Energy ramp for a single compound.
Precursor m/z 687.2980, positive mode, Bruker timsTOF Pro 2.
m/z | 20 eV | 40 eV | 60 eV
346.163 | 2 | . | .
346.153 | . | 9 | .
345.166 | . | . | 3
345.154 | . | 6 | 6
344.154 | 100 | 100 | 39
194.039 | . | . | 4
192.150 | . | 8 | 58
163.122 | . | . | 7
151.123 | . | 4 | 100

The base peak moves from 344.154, C17H22N5OS+, at the lowest energy to 151.123, C9H15N2+, at the highest.
{"adduct": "[2M+H]+", "fragments": "344.154 C17H22N5OS+, 192.150 C11H18N3+, 151.123 C9H15N2+", "formula": "C17H21N5OS", "smiles": "CC(C)c1nc2c(n1C)CCN(Cc1nc(-c3ccsc3)no1)C2"}
